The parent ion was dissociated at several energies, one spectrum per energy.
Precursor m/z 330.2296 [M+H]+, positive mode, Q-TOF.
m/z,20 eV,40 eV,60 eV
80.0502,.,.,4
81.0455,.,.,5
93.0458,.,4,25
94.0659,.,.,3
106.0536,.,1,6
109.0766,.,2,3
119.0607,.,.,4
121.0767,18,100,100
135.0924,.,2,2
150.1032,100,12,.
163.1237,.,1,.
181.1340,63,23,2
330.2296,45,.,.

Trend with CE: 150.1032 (C8H12N3+) dominant early, 121.0767 (C7H9N2+) dominant late.
1. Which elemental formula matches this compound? C18H27N5O
2. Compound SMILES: CCn1nccc1C1OCCCC1CNC(C)c1nccnc1C
3. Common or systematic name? {[(2R,3S)-2-(1-ethyl-1H-pyrazol-5-yl)oxan-3-yl]methyl}[1-(3-methylpyrazin-2-yl)ethyl]amine
